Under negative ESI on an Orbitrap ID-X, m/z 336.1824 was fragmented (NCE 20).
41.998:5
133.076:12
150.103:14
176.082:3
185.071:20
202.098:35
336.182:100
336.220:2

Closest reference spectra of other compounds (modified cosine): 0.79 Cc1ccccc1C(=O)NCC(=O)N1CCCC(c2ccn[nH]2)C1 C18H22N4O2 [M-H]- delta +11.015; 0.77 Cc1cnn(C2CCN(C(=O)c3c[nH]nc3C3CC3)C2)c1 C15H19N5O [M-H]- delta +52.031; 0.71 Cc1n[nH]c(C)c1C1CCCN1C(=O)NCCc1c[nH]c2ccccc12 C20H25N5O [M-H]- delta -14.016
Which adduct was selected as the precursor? [M-H]-
Neutral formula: C19H23N5O
For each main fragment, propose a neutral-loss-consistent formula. 202.098 C11H12N3O-, 185.071 C11H9N2O-, 150.103 C8H12N3-, 133.076 C8H9N2-, 41.998 CNO-
Structure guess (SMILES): CCc1nc2ccccc2n1CC(=O)N1CCCCC1c1ncc[nH]1
